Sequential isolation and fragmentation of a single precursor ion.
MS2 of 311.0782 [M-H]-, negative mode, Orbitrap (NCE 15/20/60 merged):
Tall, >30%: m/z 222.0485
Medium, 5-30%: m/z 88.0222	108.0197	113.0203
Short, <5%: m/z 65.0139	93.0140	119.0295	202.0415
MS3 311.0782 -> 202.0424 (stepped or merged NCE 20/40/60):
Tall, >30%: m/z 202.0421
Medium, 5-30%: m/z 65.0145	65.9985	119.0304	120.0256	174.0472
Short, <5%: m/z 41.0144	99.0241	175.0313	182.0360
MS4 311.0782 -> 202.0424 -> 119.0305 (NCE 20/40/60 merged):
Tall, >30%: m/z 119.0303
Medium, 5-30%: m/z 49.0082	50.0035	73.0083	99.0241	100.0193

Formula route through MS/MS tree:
C13H13F2N4OS- -(C3H8FNS)-> C10H5FN3O-
Write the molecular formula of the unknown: C13H14F2N4OS. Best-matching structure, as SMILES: n1cnn(CC(O)(c2cc(F)ccc2F)C(C)C(N)=S)c1.
